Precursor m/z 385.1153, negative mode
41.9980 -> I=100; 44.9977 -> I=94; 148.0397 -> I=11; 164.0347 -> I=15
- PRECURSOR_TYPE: [M+HCOO]-
- Possible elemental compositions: C17H16N4O4 (-0.2 ppm), C11H21ClF4N2O3 (-1.7 ppm), C13H20F3N2O3P (+2.2 ppm), C12H25ClN4OS2 (+3.7 ppm), C14H22F2O5S (+4.4 ppm); 38 CHNOPSFCl formulas within 5 ppm
- Best-fit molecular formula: C17H16N4O4
- Molecular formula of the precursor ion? C18H17N4O6-
- What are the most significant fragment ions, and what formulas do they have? 164.0347 C8H6NO3-; 44.9977 CHO2-; 41.9980 CNO-
- Any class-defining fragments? 41.9980 = cyanate
- Connectivity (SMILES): c1cc(C(=O)NCc2nc(-c3cccn3CC)no2)cc2c1OCO2
- Instrument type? Orbitrap ID-X
- Which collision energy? NCE 60%
